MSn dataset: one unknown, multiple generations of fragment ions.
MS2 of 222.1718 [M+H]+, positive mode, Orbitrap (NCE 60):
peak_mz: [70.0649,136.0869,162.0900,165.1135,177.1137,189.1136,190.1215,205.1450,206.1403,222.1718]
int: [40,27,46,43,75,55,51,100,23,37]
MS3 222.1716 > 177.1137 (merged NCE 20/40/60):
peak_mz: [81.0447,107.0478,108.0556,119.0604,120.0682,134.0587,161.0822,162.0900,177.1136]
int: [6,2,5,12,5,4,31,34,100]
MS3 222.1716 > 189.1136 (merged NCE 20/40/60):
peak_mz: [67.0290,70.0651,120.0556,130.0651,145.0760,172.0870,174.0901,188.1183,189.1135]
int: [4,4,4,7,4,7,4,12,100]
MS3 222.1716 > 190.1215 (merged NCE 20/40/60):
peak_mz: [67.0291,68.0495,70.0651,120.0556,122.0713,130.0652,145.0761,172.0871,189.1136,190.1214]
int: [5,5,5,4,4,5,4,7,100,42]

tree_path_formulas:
C11H20N5+ -(C2H7N)-> C9H13N4+
C11H20N5+ -(CH7N)-> C10H13N4+
C11H20N5+ -(CH6N)-> C10H14N4+
Formula: C11H19N5
Class: Organic nitrogen compounds > Organonitrogen compounds > Amines
Smiles: CC(C)c1cc(N2CCC(N)C2)nc(N)n1
